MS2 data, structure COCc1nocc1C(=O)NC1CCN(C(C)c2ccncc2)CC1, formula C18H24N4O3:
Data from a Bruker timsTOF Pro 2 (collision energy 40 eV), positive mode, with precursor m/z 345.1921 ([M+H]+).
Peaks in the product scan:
- s [30-100%]: 106.0656 [C7H8N+]
- m [5-30%]: 80.0496 [C5H6N+], 84.0809 [C5H10N+], 94.0654 [C6H8N+], 189.1389 [C12H17N2+], 110.0968 [C7H12N+], 153.1031 [C8H13N2O+], 206.1291 [C11H16N3O+], 124.0758, 266.1506 [C13H20N3O3+], 209.0930 [C10H13N2O3+], 149.0708 [C8H9N2O+]
CCS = 183.1
